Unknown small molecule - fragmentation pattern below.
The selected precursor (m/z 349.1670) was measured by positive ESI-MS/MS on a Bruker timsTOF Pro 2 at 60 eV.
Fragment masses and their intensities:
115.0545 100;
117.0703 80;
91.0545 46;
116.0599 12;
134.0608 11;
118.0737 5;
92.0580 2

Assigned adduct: [M+H]+. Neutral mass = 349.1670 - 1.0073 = 348.1597 Da.
59 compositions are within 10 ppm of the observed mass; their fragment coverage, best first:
C17H21FN4O3 -0.1 ppm, 100%
C18H25N2O3P -1.6 ppm, 100%
C19H25ClN2O2 -2.1 ppm, 100%
C20H20N4O2 +3.2 ppm, 100%
C10H18F2N10O2 +4.3 ppm, 100%
Rather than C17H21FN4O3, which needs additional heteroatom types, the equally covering C20H20N4O2 is selected (+3.2 ppm, RDBE 13).
Explaining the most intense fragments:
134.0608 C8H8NO+, loss of C12H13N3O
117.0703 C9H9+, loss of C11H12N4O2
115.0545 C9H7+, loss of C11H14N4O2
91.0545 C7H7+, loss of C13H14N4O2
Record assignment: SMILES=COc1ccc(-c2nc(CNC(=O)C3(c4ccccc4)CC3)n[nH]2)cc1; formula=C20H20N4O2
